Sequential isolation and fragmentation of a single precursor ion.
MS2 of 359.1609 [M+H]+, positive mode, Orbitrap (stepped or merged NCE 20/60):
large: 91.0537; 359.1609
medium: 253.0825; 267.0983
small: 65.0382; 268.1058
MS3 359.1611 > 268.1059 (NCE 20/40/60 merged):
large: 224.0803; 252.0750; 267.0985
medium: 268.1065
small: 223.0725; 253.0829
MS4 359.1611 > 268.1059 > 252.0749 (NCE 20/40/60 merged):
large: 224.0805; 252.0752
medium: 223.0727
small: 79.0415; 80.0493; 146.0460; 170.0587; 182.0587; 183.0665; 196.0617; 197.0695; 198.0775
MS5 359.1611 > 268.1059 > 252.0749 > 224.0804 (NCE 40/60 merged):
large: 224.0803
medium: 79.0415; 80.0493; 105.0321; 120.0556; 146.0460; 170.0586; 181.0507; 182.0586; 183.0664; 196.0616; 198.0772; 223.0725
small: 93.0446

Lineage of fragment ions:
C20H19N6O+ -(C7H7)-> C13H12N6O+ -(CH4)-> C12H8N6O+ -(CO)-> C11H8N6+
Q: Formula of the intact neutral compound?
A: C20H18N6O
Q: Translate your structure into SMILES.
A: COc1ccc(Nc2nc(NCc3ccccc3)c3nccnc3n2)cc1
